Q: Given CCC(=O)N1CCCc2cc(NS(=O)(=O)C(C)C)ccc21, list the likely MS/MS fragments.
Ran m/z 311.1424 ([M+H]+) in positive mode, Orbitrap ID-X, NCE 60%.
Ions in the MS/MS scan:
big peaks [over 30%]: 147.0911 [C9H11N2+]
mid-size peaks [5 to 30%]: 121.0881 [C8H11N+]	148.0989 [C9H12N2+]
small peaks [up to 5%]: 57.0331 [C3H5O+]	121.0756	149.1068 [C9H13N2+]	204.1254 [C12H16N2O+]
